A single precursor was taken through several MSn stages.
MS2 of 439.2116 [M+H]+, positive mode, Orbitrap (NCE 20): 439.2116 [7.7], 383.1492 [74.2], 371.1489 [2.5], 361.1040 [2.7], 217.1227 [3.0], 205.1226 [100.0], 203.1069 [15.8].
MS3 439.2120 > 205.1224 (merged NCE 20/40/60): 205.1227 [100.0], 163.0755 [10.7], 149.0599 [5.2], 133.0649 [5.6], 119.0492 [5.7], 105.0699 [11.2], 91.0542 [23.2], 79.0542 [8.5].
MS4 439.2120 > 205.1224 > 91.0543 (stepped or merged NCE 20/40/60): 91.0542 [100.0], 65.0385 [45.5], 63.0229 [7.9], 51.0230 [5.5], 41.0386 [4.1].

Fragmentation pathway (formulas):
C26H31O6+ -(C13H14O4)-> C13H17O2+ -(C6H10O2)-> C7H7+
1. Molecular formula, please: C26H30O6
2. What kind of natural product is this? Shikimates and Phenylpropanoids > Isoflavonoids
3. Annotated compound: Tomentosanol A
4. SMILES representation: C=CC(C)(C)c1cc(C2COc3cc(O)c(CC=C(C)C)c(O)c3C2=O)c(OC)cc1O
5. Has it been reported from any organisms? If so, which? Sophora tonkinensis, Sophora tomentosa
